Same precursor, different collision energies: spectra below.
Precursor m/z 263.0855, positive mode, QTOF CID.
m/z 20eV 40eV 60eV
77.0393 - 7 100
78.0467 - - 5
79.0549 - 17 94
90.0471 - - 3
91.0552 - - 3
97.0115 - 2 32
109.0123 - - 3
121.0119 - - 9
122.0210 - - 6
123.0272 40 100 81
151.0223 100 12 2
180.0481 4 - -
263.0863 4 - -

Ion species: [M+H]+
Interpreted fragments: 151.0223 C8H7OS+; 123.0272 C7H7S+; 97.0115 C5H5S+
Suggest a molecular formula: C13H14N2O2S
Report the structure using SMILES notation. Cc1cc(CNC(=O)c2sccc2C2CC2)no1
